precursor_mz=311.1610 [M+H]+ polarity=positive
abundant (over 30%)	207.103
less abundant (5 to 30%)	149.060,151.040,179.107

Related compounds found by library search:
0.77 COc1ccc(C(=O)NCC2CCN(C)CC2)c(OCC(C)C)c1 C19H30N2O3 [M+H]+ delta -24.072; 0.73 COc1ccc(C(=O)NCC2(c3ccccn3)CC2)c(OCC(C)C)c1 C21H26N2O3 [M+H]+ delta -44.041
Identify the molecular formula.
C15H22N2O5
Precursor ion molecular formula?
C15H23N2O5+
Exercise: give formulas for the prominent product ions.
207.103 C12H15O3+, 179.107 C11H15O2+, 151.040 C8H7O3+, 149.060 C9H9O2+
Groups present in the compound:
amide; alcohol; methoxy; benzene ring
In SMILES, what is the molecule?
COc1ccc(C(=O)NCC(O)C(N)=O)c(OCC(C)C)c1
Which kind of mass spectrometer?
Bruker timsTOF Pro 2
Collision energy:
20 eV
CCS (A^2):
174.3
